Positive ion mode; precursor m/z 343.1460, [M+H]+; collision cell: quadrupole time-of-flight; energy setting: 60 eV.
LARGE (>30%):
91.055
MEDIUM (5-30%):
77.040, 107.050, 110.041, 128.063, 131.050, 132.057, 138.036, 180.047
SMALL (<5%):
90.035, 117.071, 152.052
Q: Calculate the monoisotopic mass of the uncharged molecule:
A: 342.1380
Q: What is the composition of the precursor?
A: C19H20FN2O3+
Q: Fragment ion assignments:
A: 180.047 C9H7FNO2+; 152.052 C8H7FNO+; 138.036 C7H5FNO+; 132.057 C9H8O+; 128.063 C10H8+; 110.041 C6H5FN+
Q: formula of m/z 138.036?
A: C7H5FNO+
Q: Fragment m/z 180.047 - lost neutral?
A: C10H13NO
Q: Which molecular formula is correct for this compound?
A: C19H19FN2O3
Q: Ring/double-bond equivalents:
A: 11
Q: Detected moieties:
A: amide; benzene ring; aryl fluoride
Q: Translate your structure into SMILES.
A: C=CCOc1ccccc1CNC(=O)c1ccc(F)c(NC(C)=O)c1
